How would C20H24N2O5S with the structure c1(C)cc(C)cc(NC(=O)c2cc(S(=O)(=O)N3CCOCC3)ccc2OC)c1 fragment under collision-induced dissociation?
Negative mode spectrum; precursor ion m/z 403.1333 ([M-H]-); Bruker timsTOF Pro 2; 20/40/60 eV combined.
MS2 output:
strong (>30%): 139.9939 150.0232 226.0545 403.1337
medium (5-30%): 64.9704 76.0319 182.0281 256.0655
weak (<5%): 63.9630 93.0347 228.0702
